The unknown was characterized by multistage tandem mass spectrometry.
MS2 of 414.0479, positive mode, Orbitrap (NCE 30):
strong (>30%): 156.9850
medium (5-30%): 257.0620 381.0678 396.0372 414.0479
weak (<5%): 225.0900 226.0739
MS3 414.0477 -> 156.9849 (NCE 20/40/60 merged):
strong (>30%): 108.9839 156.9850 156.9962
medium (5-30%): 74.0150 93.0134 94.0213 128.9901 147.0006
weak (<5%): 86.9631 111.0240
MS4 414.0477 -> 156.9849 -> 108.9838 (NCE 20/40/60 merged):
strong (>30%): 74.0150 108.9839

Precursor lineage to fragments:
C20H14ClFN3O2S+ -(C13H11N3OS)-> C7H3ClFO+ -(CHFO)-> C6H2Cl+
Adduct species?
[M+H]+
Assigned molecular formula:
C20H13ClFN3O2S
Best-matching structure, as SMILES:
CN1C(=O)c2cccnc2Sc2cc(NC(=O)c3c(F)cccc3Cl)ccc21
What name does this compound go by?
2-chloro-6-fluoro-N-(6-methyl-5-oxo-5,6-dihydropyrido[2,3-b][1,5]benzothiazepin-9-yl)benzamide
